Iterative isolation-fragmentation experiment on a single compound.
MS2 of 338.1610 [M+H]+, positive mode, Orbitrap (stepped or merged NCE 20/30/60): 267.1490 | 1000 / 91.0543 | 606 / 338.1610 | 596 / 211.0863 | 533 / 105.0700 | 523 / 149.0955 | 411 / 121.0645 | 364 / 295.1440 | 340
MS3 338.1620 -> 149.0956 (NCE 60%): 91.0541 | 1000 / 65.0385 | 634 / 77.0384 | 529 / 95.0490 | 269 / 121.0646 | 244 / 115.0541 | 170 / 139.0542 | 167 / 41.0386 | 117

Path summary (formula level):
C18H20N5O2+ -(C8H7N5O)-> C10H13O+
Write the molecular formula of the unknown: C18H19N5O2
Which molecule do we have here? 4-[5-(4-tert-butylphenoxy)-1H-tetraazol-1-yl]benzamide
Structure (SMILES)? CC(C)(C)c1ccc(Oc2nnnn2-c2ccc(C(N)=O)cc2)cc1
